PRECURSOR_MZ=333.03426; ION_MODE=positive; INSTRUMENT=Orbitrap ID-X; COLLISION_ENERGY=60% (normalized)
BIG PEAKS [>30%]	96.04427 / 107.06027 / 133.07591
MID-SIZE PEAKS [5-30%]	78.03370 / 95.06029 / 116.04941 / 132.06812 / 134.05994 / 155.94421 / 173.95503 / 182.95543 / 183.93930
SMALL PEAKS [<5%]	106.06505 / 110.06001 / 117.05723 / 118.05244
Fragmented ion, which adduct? [M+H]+
Provide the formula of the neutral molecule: C14H13BrN4O
So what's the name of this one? 5-bromo-N-[1-(pyridin-2-yl)azetidin-3-yl]pyridine-3-carboxamide
Structure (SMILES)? O=C(NC1CN(c2ccccn2)C1)c1cncc(Br)c1
